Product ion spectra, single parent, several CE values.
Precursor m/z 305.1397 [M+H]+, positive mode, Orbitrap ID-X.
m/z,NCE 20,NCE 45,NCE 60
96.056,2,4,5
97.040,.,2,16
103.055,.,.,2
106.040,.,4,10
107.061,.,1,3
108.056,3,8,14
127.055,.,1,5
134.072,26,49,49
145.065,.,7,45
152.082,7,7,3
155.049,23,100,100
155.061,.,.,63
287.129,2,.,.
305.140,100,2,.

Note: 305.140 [C18H17N4O+] is the top peak at low CE, replaced by 155.049 [C11H7O+] once the energy is high.
Question: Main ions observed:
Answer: 155.049 C11H7O+, 134.072 C7H8N3+, 108.056 C5H6N3+, 97.040 C4H5N2O+
Question: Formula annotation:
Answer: C18H16N4O
Question: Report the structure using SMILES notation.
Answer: O=C(c1cccc2ccccc12)N1CC(Nc2ncccn2)C1
